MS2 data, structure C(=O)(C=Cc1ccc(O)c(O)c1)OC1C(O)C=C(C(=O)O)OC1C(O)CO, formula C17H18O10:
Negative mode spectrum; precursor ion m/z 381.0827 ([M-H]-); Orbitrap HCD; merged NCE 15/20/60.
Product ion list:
strong (>30%): 179.0348 [C9H7O4-] 135.0449 [C8H7O2-]
medium (5-30%): 134.0370 [C8H6O2-]
weak (<5%): 69.0342 [C4H5O-] 201.0401 [C8H9O6-]
